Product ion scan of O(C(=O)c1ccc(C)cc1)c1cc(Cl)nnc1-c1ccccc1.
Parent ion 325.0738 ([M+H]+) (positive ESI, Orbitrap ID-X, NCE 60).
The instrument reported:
STRONG (> 30 %) | 91.0539	109.0645	119.0489
MEDIUM (5–30 %) | 65.0383	119.0598
